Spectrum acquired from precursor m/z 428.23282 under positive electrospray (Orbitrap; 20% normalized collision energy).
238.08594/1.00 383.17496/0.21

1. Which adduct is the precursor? [M+H]+
2. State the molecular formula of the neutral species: C27H29N3O2
3. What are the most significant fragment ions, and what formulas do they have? 383.17496 C25H23N2O2+; 238.08594 C15H12NO2+
4. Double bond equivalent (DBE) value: 15
5. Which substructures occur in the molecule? amide, tertiary amine, benzene ring
6. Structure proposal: Cc1ccccc1C(=O)Nc1ccc(C(=O)N2CCCC(N(C)C)c3ccccc32)cc1
7. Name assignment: Mozavaptan
